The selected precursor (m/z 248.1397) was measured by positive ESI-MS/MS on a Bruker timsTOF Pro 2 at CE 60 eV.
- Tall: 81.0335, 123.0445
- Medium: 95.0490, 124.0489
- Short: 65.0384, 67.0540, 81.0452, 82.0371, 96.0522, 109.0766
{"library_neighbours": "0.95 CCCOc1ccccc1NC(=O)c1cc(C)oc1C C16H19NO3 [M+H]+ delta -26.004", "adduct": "[M+H]+", "candidate_formulas": "C13H17N3O2 (+1.4 ppm), C12H22ClNO2 (-6.0 ppm), C8H17F4N3O (+6.7 ppm); 6 CHNOPSFCl formulas within 10 ppm", "formula": "C13H17N3O2", "fragments": "123.0445 C7H7O2+; 95.0490 C6H7O+; 81.0335 C5H5O+", "rdbe": "7", "groups": "amide, furan, pyrazole", "smiles": "Cc1cc(C(=O)NCCCn2cccn2)c(C)o1"}
